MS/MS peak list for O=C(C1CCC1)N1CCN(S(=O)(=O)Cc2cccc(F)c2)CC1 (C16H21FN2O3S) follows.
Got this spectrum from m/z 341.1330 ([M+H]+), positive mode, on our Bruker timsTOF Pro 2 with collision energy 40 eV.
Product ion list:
109.0450,100  85.0760,8  195.1296,8
83.0294,5
